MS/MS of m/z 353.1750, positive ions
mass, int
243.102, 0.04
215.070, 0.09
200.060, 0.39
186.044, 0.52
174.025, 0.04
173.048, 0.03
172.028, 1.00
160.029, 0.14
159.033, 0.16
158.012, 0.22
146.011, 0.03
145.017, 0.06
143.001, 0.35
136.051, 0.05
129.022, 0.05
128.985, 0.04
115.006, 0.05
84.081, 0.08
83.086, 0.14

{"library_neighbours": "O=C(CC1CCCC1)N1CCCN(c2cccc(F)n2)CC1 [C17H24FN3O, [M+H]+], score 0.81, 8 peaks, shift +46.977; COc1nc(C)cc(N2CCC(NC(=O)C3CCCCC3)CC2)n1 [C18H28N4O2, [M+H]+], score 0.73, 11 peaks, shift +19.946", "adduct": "[M+H]+", "neutral_mass": "352.1666", "candidate_formulas": "C17H27F3O2S (-1.9 ppm), C17H25ClN4O2 (+3.2 ppm), C12H22F6N4O (-5.8 ppm), C11H24N6O7 (-8.3 ppm), C8H24F3N8O2P (-9.9 ppm); 55 CHNOPSFCl formulas within 10 ppm", "formula": "C17H25ClN4O2", "fragments": "200.060 C8H11ClN3O+; 186.044 C7H9ClN3O+; 172.028 C6H7ClN3O+", "rdbe": "7", "smiles": "COc1ncc(Cl)c(N2CCCN(C(=O)CC3CCCC3)CC2)n1", "name": "1-[4-(5-chloro-2-methoxypyrimidin-4-yl)-1,4-diazepan-1-yl]-2-cyclopentylethan-1-one", "instrument": "Bruker timsTOF Pro 2", "collision_energy": "60 eV", "ccs": "177.1"}
